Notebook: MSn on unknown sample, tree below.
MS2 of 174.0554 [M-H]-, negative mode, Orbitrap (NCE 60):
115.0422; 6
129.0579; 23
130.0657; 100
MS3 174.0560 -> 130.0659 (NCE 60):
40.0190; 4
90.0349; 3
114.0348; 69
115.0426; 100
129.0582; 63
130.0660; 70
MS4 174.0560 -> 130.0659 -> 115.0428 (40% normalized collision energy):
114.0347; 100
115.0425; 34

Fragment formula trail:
C10H8NO2- -(CO2)-> C9H8N- -(CH3)-> C8H5N-
- Formula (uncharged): C10H9NO2
- Compound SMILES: Cc1cccc2[nH]cc(C(=O)O)c12
- Exam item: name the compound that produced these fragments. 4-methyl-1H-indole-3-carboxylic acid
